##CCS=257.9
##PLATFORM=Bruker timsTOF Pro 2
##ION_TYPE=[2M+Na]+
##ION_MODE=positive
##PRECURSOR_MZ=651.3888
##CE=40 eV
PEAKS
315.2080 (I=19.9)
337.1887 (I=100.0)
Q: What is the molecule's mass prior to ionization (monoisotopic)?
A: 314.1994
Q: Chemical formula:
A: C19H26N2O2
Q: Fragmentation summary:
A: 337.1887 C19H26N2NaO2+
